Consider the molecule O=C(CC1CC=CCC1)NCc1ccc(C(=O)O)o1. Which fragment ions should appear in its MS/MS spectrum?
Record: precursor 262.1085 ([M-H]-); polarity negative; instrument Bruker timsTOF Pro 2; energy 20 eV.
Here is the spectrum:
**Abundant (>30%)** 96.0457 [C5H6NO-], 218.1190 [C13H16NO2-]
**Less abundant (5-30%)** 138.0927 [C8H12NO-]
**Low abundance (<5%)** 138.0561 [C7H8NO2-]
Ion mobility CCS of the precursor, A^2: 168.7
